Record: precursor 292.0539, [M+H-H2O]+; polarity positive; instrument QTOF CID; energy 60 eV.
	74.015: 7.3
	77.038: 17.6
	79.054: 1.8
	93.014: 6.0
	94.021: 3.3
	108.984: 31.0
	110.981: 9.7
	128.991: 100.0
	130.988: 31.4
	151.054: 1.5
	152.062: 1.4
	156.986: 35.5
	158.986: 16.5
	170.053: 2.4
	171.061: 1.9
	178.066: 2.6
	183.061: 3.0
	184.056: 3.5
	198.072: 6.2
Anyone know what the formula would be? C15H13ClFNO3
Assign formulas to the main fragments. 156.986 C7H3ClFO+, 128.991 C6H3ClF+, 108.984 C6H2Cl+
Indicative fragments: 77.038 = phenyl
Putative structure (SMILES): COc1ccc(NC(=O)c2cccc(Cl)c2F)cc1CO
